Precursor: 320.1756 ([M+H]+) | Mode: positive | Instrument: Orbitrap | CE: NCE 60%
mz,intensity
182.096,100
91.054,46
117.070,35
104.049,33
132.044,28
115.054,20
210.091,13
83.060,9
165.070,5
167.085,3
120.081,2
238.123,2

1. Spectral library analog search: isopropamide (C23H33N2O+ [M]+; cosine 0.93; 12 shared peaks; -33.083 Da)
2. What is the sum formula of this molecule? C20H21N3O
3. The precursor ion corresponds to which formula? C20H22N3O+
4. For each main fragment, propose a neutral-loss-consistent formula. 210.091 C14H12NO+, 182.096 C13H12N+, 165.070 C13H9+, 132.044 C8H6NO+, 104.049 C7H6N+, 83.060 C4H7N2+
5. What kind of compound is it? Diphenylmethanes
6. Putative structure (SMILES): Cc1nccn1CCC(C(N)=O)(c1ccccc1)c1ccccc1
7. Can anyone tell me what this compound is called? Imidafenacin
